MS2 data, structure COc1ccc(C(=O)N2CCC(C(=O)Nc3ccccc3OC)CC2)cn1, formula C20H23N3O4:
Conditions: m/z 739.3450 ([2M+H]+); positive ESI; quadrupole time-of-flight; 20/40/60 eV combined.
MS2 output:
136.040 (36) (C7H6NO2+)
174.094 (4)
247.107 (17) (C13H15N2O3+)
370.177 (100) (C20H24N3O4+)
